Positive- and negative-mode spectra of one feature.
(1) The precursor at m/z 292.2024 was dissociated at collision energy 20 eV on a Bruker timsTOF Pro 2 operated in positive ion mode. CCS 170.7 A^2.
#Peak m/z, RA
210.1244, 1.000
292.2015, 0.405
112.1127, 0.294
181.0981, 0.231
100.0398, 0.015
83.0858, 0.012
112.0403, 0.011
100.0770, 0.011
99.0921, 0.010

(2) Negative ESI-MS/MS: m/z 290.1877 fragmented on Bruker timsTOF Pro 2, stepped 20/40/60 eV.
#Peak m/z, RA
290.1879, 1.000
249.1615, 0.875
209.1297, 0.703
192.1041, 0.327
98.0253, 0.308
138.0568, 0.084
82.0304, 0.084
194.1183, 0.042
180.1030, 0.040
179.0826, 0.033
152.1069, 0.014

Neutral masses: 291.1951 from 292.2024 as [M+H]+; 291.1950 from 290.1877 as [M-H]-.
Question: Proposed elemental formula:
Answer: C16H25N3O2
Question: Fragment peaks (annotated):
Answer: from the [M+H]+ precursor, 210.1244 C10H16N3O2+; 181.0981 C9H13N2O2+; 112.1127 C7H14N+
Question: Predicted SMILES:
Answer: C1CCCCC1N1CC(C(=O)NC(CC)CC#N)CC1=O
